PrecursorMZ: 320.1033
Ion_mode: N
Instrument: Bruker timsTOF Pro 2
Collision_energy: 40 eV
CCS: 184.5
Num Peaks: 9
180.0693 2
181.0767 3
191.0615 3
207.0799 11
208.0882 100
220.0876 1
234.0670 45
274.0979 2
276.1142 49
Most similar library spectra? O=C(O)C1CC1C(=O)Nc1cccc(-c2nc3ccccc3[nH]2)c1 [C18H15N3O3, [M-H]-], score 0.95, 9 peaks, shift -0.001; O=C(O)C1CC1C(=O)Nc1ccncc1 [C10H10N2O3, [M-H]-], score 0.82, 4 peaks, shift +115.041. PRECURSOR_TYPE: [M-H]-. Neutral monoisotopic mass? 321.1113. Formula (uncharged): C18H15N3O3. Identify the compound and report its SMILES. O=C(O)C1(C(=O)Nc2cccc(-c3nc4ccccc4[nH]3)c2)CC1.
